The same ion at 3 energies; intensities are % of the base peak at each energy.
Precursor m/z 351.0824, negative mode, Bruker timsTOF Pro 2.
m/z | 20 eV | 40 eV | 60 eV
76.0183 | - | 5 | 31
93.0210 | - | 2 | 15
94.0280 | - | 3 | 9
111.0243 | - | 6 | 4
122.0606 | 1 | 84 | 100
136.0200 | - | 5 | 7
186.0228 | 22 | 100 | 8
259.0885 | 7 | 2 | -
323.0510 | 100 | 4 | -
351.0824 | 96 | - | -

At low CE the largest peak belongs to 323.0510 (C14H12FN2O4S-); by high CE, 122.0606 (C7H8NO-) is largest.
{"adduct": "[M-H]-", "fragments": "323.0510 C14H12FN2O4S-; 186.0228 C7H8NO3S-; 122.0606 C7H8NO-; 76.0183 C5H2N-", "formula": "C16H17FN2O4S", "smiles": "CCOc1ccc(S(=O)(=O)NC2CCOc3ccc(F)cc32)cn1"}
